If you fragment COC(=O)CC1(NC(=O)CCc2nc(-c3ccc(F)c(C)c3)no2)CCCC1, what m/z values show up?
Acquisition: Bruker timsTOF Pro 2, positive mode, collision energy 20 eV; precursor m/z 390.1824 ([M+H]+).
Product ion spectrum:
* pic 81.0702 intensité 2.7 = C6H9+
* pic 100.0396 intensité 26.4 = C4H6NO2+
* pic 109.0654 intensité 17.4
* pic 127.0761 intensité 3.5 = C7H11O2+
* pic 141.0916 intensité 6.1 = C8H13O2+
* pic 151.0672 intensité 13.1 = C8H8FN2+
* pic 205.0780 intensité 4.9 = C11H10FN2O+
* pic 232.0887 intensité 100.0 = C12H11FN3O+
* pic 233.0813 intensité 25.7
* pic 240.1242 intensité 3.8
* pic 250.0997 intensité 26.1 = C12H13FN3O2+
* pic 316.1469 intensité 7.7 = C17H19FN3O2+
* pic 358.1574 intensité 29.1 = C19H21FN3O3+
* pic 390.1838 intensité 19.3 = C20H25FN3O4+
